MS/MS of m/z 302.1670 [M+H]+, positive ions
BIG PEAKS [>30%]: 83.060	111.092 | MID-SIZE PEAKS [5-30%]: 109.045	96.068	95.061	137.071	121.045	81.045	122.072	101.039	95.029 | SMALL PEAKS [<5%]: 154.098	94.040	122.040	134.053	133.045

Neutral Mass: 301.1590
Formula: C17H20FN3O
Fragments: 137.071 C7H9N2O+, 121.045 C8H6F+, 111.092 C6H11N2+, 109.045 C7H6F+, 96.068 C5H8N2+, 95.061 C5H7N2+, 83.060 C4H7N2+, 81.045 C4H5N2+
Diagnostic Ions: 109.045 = fluorobenzyl
Smiles: CCc1cc(C(=O)NC2(c3cccc(F)c3)CCC2)n(C)n1
Instrument: Bruker timsTOF Pro 2
Collision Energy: 60 eV
Ccs: 178.6
